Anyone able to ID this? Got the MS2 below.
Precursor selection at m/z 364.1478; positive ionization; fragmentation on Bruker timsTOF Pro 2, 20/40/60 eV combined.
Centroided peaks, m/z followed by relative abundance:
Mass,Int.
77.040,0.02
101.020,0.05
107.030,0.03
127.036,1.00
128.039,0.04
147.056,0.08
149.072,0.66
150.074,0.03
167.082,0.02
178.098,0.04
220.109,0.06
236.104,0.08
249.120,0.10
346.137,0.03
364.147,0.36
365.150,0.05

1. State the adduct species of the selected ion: [M+H]+
2. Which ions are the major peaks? 236.104 C11H14N3O3+; 127.036 C7H5F2+
3. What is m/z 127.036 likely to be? C7H5F2+
4. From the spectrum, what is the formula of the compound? C18H19F2N3O3
5. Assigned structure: O=C(O)CCN(Cc1ccc(F)c(F)c1)C(=O)c1n[nH]c2c1CCCC2
